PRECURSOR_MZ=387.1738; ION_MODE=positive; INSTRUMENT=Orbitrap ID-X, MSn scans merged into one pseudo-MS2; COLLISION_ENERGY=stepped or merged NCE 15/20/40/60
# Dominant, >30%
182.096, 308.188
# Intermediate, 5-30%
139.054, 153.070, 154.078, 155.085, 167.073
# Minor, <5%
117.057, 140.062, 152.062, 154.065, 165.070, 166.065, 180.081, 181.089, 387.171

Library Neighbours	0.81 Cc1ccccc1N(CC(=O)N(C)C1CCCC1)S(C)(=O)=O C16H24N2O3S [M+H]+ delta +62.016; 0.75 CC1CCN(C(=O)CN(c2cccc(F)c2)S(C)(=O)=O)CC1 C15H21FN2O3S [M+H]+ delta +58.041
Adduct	[M+H]+
Neutral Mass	386.1664
Formula	C21H26N2O3S
Fragments	308.188 C20H24N2O+, 182.096 C13H12N+, 154.078 C12H10+, 153.070 C12H9+, 139.054 C11H7+
Smiles	CS(=O)(=O)N(CC(=O)NC1CCCCC1)c1ccc2c3c(cccc13)CC2
